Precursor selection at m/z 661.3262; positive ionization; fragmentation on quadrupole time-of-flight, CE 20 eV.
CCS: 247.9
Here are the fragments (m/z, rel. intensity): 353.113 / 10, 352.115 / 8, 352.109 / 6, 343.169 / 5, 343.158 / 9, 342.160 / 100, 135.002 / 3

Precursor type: [2M+Na]+
What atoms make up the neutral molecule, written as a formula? C17H22FN3O2
